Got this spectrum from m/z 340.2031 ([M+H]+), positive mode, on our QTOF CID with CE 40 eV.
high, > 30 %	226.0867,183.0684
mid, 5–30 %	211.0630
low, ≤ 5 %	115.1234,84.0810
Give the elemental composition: C20H25N3O2
Give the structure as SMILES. c1(C(=O)N2CCC(CNC)C2)ccccc1Nc1cccc(OC)c1
